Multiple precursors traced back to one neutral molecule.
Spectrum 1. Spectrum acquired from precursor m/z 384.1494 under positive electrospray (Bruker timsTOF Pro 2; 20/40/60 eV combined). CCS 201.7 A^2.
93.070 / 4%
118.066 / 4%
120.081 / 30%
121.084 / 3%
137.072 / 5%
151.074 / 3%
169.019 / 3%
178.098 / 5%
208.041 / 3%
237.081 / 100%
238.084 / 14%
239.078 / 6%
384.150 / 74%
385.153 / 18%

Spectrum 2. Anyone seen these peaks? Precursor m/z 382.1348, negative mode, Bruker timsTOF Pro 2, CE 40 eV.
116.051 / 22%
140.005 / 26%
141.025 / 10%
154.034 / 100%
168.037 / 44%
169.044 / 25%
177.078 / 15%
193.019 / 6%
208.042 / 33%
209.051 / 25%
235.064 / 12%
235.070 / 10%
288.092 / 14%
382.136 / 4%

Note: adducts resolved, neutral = 383.1421 from 384.1494 as [M+H]+, 383.1421 from 382.1348 as [M-H]-.
formula: C19H21N5O2S
fragments: from the [M+H]+ precursor, 237.081 C10H13N4OS+, 169.019 C5H5N4OS+, 120.081 C8H10N+, 118.066 C8H8N+, 93.070 C7H9+
smiles: CCCc1cc(=O)n2nc(NC(C)C(=O)N3Cc4ccccc4C3)sc2n1
